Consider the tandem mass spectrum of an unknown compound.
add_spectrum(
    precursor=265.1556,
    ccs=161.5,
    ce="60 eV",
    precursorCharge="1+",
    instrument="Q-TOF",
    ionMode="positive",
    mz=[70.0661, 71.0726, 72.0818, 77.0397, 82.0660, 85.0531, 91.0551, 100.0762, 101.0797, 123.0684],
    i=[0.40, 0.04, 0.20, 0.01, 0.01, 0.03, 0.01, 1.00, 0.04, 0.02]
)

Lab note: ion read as [M+H]+, so M = 265.1556 - 1.0073 = 264.1483 Da.
Formula: C14H20N2O3, +3.5 ppm, RDBE 6 (one of 12 candidates at 10 ppm).
Proposed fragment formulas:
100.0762 C5H10NO+, loss of C9H11NO2; methylene-morpholinium
72.0818 C4H10N+, loss of C10H11NO3
70.0661 C4H8N+, loss of C10H13NO3
Bond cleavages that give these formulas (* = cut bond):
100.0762 *C1COCCN1C
The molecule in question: N-(3-hydroxy-2,4-dimethylphenyl)-4-methylmorpholine-3-carboxamide (C14H20N2O3), SMILES Cc1ccc(NC(=O)C2COCCN2C)c(C)c1O.
Note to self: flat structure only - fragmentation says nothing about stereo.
